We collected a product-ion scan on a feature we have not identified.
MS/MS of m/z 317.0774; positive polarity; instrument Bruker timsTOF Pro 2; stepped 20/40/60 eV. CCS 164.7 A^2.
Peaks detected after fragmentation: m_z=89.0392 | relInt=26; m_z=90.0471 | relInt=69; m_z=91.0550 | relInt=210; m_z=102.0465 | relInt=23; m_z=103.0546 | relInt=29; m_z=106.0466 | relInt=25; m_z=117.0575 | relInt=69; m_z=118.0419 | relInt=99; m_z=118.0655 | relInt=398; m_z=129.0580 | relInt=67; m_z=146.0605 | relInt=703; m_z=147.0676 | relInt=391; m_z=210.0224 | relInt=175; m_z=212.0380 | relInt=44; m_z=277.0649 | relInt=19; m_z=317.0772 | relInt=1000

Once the [M+H]+ adduct is accounted for, M = 317.0774 - 1.0073 = 316.0701 Da.
How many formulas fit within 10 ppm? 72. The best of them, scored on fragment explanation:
C13H12ClF3N4 -0.4 ppm, 99%
C16H8N6O2 -2.4 ppm, 99%
C13H14F2N2O3S +2.5 ppm, 100%
C14H7F3N6 +5.4 ppm, 99%
Note: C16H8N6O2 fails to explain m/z 277.0649, but C13H14F2N2O3S accounts for it as C13H13N2O3S+.
Result: C13H14F2N2O3S explains the most MS/MS signal at +2.5 ppm, RDBE 7.
Working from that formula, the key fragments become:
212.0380 C9H10NO3S+, loss of C4H5F2N
210.0224 C9H8NO3S+, loss of C4H7F2N
147.0676 C9H9NO+, loss of C4H6F2NO2S
146.0605 C9H8NO+, loss of C4H7F2NO2S
118.0655 C8H8N+, loss of C5H7F2NO3S
118.0419 C8H6O+, loss of C5H9F2N2O2S
117.0575 C8H7N+, loss of C5H8F2NO3S
Confirmed: O=C1NCCc2ccc(S(=O)(=O)N3CC(F)C(F)C3)cc21 (C13H14F2N2O3S).
